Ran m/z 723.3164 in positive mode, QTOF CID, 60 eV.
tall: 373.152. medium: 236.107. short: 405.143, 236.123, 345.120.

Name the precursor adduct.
[2M+Na]+
Q: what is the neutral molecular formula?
C21H22N2O3
What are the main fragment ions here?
373.152 C21H22N2NaO3+, 236.107 C16H14NO+
Identify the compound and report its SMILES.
COc1ccc(-c2[nH]c3ccccc3c2CCC(=O)N2CCCO2)cc1
